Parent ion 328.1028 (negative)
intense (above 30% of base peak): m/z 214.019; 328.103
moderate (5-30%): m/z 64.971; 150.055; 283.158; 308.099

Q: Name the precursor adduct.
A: [M-H]-
Q: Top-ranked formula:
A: C15H20FNO4S
Q: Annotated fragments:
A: 308.099 C15H18NO4S-, 214.019 C8H8NO4S-, 150.055 C8H8NO2-
Q: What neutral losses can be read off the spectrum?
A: FH (hydrogen fluoride) to 308.099
Q: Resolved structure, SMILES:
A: O=S(=O)(CC1CCCC1CF)NCc1ccc2c(c1)OCO2
Q: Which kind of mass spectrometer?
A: Bruker timsTOF Pro 2
Q: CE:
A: 20/40/60 eV combined
Q: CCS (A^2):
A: 181.9
